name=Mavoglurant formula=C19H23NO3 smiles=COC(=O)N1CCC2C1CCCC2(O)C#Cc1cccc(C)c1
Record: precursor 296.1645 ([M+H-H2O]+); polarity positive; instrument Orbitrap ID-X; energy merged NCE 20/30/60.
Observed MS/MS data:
44.0494 <32>[C2H6N+] 88.0391 <45>[C3H6NO2+] 105.0698 <46>[C8H9+] 129.0698 <31>[C10H9+] 178.0782 <27>[C14H10+] 221.1329 <100>[C17H17+] 236.1075 <33>[C16H14NO+] 296.1656 <43>[C19H22NO2+]
